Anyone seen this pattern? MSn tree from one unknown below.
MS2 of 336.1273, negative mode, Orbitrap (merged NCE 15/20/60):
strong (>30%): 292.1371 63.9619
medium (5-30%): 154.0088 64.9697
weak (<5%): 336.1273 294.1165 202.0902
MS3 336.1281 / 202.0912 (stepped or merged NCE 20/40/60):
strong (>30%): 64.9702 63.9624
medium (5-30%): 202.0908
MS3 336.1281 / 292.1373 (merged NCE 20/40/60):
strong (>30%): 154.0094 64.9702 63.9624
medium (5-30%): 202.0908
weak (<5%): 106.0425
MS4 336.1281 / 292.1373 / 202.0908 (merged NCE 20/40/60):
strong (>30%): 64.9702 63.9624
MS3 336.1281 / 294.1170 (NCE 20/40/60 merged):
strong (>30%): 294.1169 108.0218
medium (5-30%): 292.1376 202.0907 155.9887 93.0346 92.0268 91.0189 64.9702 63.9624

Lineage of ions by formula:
C17H22NO4S-, minus C8H6O2 gives C9H16NO2S-
C17H22NO4S-, minus CO2 gives C16H22NO2S-, minus C7H6 gives C9H16NO2S-
C17H22NO4S-, minus C2H2O gives C15H20NO3S-
Give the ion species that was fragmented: [M-H]-. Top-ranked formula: C17H23NO4S. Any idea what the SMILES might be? O=C(O)Cc1cccc(S(=O)(=O)N2CCC(C3CCCC3)C2)c1.
